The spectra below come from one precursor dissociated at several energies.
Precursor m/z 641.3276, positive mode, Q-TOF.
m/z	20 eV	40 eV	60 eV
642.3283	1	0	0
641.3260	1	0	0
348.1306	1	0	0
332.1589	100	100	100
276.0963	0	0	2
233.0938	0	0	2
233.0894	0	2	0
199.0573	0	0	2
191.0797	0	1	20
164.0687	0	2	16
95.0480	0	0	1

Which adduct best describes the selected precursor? [2M+Na]+. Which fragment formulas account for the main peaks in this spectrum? 332.1589 C15H23N3NaO4+, 164.0687 C7H11NNaO2+. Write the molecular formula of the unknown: C15H23N3O4. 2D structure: COC1CC(CC(=O)O)N(C(=O)c2cnn(C(C)(C)C)c2)C1. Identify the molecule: 2-[1-(1-tert-butyl-1H-pyrazole-4-carbonyl)-4-methoxypyrrolidin-2-yl]acetic acid.
